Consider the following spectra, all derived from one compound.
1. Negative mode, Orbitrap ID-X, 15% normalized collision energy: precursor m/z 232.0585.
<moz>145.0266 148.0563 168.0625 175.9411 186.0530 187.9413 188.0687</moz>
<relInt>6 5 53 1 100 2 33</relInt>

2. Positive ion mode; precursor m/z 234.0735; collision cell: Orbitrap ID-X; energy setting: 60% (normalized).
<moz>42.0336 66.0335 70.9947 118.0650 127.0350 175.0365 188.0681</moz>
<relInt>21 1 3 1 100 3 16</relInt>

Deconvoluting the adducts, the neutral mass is 233.0658 from 232.0585 as [M-H]-; 233.0662 from 234.0735 as [M+H]+.
1. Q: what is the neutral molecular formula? C10H10F3NO2
2. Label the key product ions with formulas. from the [M-H]- precursor, 188.0687 C9H9F3N-; 186.0530 C9H7F3N-; 168.0625 C9H8F2N-; 148.0563 C9H7FN-; 145.0266 C7H4F3-
3. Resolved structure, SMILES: FC(F)(F)c1ccc(C(NC)C(=O)O)cc1
